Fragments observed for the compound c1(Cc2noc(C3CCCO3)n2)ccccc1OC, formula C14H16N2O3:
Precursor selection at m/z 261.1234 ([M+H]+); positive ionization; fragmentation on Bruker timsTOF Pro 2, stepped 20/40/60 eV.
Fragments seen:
big peaks	91.055 121.066 163.088
mid-size peaks	93.070 119.061 120.069 132.069 136.077 148.064 261.124
small peaks	71.050 243.113
Ion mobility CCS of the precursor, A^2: 154.9
